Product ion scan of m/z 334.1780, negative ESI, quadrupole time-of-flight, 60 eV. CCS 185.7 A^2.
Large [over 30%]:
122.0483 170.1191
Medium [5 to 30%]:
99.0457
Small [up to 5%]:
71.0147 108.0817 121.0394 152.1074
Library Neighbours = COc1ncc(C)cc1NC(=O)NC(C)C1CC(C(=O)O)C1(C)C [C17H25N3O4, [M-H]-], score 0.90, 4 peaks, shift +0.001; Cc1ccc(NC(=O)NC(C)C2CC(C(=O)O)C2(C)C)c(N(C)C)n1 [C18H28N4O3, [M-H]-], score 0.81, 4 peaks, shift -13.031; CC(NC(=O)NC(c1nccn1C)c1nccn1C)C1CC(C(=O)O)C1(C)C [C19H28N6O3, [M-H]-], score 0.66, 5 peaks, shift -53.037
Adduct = [M-H]-
Neutral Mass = 335.1845
Candidate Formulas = C17H25N3O4 (+2.3 ppm), C15H30NO5P (-2.6 ppm), C15H22FN7O (-5.1 ppm); 27 CHNOPSFCl formulas within 10 ppm
Formula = C17H25N3O4
Rdbe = 7
Groups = carboxylic acid; methoxy; urea; pyridine
Smiles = COc1ccc(NC(=O)NC(C)C2CC(C(=O)O)C2(C)C)c(C)n1
